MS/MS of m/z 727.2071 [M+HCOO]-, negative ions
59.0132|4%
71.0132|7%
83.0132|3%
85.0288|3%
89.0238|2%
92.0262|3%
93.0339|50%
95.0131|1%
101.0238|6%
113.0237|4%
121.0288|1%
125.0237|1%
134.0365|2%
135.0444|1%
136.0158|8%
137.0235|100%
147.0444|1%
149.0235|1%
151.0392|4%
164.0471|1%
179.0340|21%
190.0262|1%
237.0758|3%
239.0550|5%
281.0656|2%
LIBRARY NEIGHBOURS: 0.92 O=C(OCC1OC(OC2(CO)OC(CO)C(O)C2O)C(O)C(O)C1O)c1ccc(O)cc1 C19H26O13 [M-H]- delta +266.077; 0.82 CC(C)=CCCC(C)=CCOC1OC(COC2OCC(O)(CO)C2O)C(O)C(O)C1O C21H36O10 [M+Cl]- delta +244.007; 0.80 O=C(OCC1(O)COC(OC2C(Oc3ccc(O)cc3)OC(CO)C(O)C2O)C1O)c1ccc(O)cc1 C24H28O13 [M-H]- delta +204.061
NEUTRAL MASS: 682.2109
FORMULA: C31H38O17
SMILES: COc1cc(C=CC(=O)OC2C(O)C(CO)OC2(CO)OC2OC(COC(=O)c3ccc(O)cc3)C(O)C(O)C2O)cc(OC)c1OC
NAME: Tenuifoliside A
MAIN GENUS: Polygala
INSTRUMENT: Orbitrap ID-X
COLLISION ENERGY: NCE 60%
